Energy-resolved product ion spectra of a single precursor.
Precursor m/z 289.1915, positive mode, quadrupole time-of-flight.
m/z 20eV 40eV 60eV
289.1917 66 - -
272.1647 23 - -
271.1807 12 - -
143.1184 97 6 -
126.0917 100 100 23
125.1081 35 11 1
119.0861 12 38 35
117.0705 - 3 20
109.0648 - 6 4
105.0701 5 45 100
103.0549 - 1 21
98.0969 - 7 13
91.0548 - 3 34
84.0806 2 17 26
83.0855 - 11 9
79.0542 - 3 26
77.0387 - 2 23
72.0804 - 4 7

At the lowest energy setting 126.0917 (C7H12NO+) is the base peak; at the highest, 105.0701 (C8H9+) is.
Adduct	[M+H]+
Fragments	272.1647 C17H22NO2+, 271.1807 C17H23N2O+, 143.1184 C7H15N2O+, 126.0917 C7H12NO+, 125.1081 C7H13N2+, 119.0861 C9H11+, 117.0705 C9H9+, 105.0701 C8H9+
Formula	C17H24N2O2
Smiles	Cc1ccccc1CCC(=O)NC1CCC(=O)NC1(C)C
